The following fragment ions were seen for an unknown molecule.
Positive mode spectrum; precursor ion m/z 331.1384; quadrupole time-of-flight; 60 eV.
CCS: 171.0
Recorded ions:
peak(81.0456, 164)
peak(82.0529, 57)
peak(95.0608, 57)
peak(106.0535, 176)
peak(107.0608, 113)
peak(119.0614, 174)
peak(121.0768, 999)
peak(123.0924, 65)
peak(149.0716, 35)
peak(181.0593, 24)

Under [M+H]+, neutral M equals 331.1384 - 1.0073 = 330.1311 Da.
Taking C14H17F3N4O2 from the 58 candidates at 10 ppm (+2.3 ppm error, RDBE 7).
Peak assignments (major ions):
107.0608 C6H7N2+, loss of C8H11F3N2O2
95.0608 C5H7N2+, loss of C9H11F3N2O2
82.0529 C4H6N2+, loss of C10H12F3N2O2
Bond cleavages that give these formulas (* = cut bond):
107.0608 *CCCc1nccn1*
95.0608 *CCc1nccn1*
82.0529 *Cc1nccn1*
Match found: C14H17F3N4O2 / O=C1CN(C(=O)C2CCCc3nccn32)CCN1CC(F)(F)F
